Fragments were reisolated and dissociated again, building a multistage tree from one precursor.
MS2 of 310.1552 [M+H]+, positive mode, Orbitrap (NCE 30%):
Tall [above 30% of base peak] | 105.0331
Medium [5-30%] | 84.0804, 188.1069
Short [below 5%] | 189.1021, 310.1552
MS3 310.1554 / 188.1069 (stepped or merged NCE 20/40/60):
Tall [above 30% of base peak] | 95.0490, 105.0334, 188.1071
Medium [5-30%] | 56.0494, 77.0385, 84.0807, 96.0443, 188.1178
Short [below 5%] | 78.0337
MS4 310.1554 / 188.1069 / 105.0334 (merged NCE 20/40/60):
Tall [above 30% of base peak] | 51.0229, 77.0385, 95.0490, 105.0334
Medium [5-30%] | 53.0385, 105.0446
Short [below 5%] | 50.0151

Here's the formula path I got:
C18H20N3O2+, minus C6H6N2O gives C12H14NO+, minus C5H9N gives C7H5O+
FORMULA	C18H19N3O2
SMILES	c1cccc(C(=O)N2CCCC(NC(=O)c3ccccn3)C2)c1
